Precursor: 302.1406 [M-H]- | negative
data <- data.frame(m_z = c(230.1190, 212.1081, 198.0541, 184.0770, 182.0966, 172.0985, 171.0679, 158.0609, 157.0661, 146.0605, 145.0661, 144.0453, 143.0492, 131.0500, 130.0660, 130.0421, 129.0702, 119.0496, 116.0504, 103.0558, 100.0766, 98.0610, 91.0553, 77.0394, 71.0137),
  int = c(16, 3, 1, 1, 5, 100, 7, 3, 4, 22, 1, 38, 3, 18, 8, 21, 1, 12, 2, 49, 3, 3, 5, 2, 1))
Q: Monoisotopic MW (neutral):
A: 303.1471
Q: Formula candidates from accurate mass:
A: C14H22FNO5 (-1.1 ppm), C17H21NO4 (+2.7 ppm), C11H22N5O3P (+6.1 ppm); 23 CHNOPSFCl formulas within 10 ppm
Q: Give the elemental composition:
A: C17H21NO4
Q: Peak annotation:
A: 172.0985 C8H14NO3-, 146.0605 C9H8NO-, 144.0453 C9H6NO-, 130.0421 C9H6O-, 103.0558 C8H7-
Q: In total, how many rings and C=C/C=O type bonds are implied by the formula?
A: 8
Q: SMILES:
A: O=C(O)CCN(CC1CCCO1)C(=O)C1Cc2ccccc21
Q: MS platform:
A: Bruker timsTOF Pro 2
Q: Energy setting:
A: 40 eV
Q: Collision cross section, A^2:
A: 178.9
